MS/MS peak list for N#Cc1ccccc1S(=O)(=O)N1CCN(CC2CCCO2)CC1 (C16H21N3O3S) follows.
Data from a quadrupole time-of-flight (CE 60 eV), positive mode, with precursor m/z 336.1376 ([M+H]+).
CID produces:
70.0652 98 C4H8N+
82.0652 30 C5H8N+
83.0609 50 C4H7N2+
84.0681 96 C4H8N2+
84.0811 23 C5H10N+
85.0649 21 C5H9O+
85.0763 48 C4H9N2+
96.0810 38 C6H10N+
97.0763 69 C5H9N2+
99.0920 999 C5H11N2+
125.1078 59 C7H13N2+
128.1072 58 C7H14NO+
